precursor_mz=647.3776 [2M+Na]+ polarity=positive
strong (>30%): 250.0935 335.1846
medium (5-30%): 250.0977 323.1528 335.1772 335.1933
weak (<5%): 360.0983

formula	C18H24N4O
smiles	Cc1cc(C)n(-c2ccccc2CNC(=O)N(C)C2CCC2)n1
instrument	Bruker timsTOF Pro 2
collision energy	40 eV
ccs	247.7
